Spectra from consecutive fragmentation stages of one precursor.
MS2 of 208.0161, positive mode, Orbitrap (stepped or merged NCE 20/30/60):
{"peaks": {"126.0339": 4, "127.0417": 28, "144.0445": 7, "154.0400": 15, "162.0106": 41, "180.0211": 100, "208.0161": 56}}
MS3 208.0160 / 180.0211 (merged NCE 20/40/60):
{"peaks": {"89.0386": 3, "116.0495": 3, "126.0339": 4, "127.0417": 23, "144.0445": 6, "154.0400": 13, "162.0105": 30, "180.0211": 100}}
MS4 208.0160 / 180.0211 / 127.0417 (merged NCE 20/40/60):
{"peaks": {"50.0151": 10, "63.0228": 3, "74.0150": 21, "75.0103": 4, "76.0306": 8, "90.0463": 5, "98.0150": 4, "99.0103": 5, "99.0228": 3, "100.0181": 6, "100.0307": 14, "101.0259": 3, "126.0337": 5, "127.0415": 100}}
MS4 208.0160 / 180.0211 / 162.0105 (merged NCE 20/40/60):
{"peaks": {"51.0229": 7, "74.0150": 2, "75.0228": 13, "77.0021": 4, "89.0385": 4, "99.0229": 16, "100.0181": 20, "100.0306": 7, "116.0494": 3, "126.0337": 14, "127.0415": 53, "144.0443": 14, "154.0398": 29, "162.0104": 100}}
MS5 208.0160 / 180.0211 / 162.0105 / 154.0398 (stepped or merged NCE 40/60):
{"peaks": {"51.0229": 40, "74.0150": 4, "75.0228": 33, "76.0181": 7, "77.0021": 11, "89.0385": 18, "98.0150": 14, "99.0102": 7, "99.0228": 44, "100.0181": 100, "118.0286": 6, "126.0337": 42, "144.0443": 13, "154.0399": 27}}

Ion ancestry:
C10H7ClNO2+, minus CO gives C9H7ClNO+, minus ClH2O gives C9H5N+
C10H7ClNO2+, minus CO gives C9H7ClNO+, minus H2O gives C9H5ClN+
PRECURSOR_TYPE: [M+H]+
Elemental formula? C10H6ClNO2
Top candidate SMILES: O=C(O)c1nc2ccccc2cc1Cl
